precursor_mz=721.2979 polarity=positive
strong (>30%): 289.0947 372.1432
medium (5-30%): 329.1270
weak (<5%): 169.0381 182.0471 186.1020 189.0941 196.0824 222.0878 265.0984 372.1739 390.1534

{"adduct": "[2M+Na]+", "formula": "C19H19N5O2", "precursor_ion": "C38H38N10NaO4+", "fragments": "372.1432 C19H19N5NaO2+; 182.0471 C9H4N5+", "rdbe": "13", "name": "N-[2-(1-cyclopropyl-1H-1,2,3,4-tetrazol-5-yl)phenyl]-2-(2-methylphenoxy)acetamide", "smiles": "Cc1ccccc1OCC(=O)Nc1ccccc1-c1nnnn1C1CC1", "instrument": "Bruker timsTOF Pro 2", "collision_energy": "60 eV", "ccs": "264.7"}
